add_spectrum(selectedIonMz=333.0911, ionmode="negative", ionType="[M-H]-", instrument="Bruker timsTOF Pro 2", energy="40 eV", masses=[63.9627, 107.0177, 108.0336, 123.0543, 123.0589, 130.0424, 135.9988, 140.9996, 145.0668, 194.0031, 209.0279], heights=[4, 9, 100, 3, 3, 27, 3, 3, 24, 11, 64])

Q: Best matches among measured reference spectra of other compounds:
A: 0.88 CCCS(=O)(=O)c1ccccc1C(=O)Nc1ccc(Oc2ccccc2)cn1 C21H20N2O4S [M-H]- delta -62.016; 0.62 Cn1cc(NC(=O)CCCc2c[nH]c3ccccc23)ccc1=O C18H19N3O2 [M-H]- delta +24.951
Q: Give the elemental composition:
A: C16H18N2O4S
Q: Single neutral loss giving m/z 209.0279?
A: C6H8N2O
Q: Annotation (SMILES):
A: CCCS(=O)(=O)c1ccccc1C(=O)Nc1ccc(OC)nc1
